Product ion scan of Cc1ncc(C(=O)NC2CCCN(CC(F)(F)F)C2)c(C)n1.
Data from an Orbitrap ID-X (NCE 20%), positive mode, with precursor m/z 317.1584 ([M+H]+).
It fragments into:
96.044 2 (C5H6NO+) | 109.076 3 (C6H9N2+) | 135.055 23 (C7H7N2O+) | 137.071 16 (C7H9N2O+) | 166.084 25 (C7H11F3N+) | 183.110 3 (C7H14F3N2+) | 209.074 3 | 218.129 2 (C12H16N3O+) | 317.158 100 (C14H20F3N4O+)
